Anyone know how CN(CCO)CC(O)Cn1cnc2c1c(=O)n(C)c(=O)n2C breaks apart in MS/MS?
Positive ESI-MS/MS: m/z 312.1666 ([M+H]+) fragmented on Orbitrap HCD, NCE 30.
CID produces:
large (30-100%): m/z 114.0913 [C6H12NO+] / 132.1018 [C6H14NO2+] / 219.0877 [C10H11N4O2+] / 237.0981 [C10H13N4O3+] / 312.1667 [C13H22N5O4+]
medium (5-30%): m/z 58.0650 [C3H8N+] / 86.0963 [C5H12N+] / 88.0755 [C4H10NO+] / 152.0817 / 162.0662 / 180.0768 / 181.0721 [C7H9N4O2+] / 198.0872 / 294.1563 [C13H20N5O3+]
small (0-5%): m/z 70.0650 [C4H8N+] / 154.0974
